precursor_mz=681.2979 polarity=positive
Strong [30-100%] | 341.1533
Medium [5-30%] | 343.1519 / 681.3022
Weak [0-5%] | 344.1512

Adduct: [2M+H]+
Formula: C16H24N2O4S
Rdbe: 6
Instrument: Bruker timsTOF Pro 2
Collision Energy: 20 eV
Ccs: 247.4
